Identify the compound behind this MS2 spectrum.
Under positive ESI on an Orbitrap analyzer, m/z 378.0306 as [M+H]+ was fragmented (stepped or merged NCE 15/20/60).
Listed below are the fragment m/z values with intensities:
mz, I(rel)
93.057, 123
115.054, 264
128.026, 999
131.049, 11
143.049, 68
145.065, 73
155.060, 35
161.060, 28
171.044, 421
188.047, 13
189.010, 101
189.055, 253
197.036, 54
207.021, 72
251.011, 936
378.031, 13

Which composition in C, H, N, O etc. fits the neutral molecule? C17H13ClNO5P
Write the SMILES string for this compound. c12ccccc1cc(C(=O)Nc1ccc(Cl)cc1)c(OP(=O)(O)O)c2
Best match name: Naphthol AS-E phosphate
